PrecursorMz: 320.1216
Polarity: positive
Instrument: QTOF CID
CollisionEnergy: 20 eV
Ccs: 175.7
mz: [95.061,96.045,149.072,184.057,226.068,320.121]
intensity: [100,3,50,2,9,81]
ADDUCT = [M+H]+
FORMULA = C16H15F2N3O2
SMILES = O=C(Cc1c(F)cccc1F)NCCC(=O)Nc1ccncc1
